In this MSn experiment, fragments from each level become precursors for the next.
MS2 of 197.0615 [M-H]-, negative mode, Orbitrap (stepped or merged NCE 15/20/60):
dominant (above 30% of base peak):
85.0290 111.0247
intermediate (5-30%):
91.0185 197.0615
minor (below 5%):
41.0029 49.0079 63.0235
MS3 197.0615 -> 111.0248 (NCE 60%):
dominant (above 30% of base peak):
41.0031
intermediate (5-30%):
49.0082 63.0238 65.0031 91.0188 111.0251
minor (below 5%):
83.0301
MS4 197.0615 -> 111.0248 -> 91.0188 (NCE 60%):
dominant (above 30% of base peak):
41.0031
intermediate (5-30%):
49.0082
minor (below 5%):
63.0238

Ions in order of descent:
C10H10FO3- -(C4H6O2)-> C6H4FO- -(FH)-> C6H3O-
1. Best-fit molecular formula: C10H11FO3
2. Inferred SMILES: CC(C)(Oc1ccc(F)cc1)C(=O)O
3. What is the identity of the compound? 2-(4-fluorophenoxy)-2-methylpropanoic acid
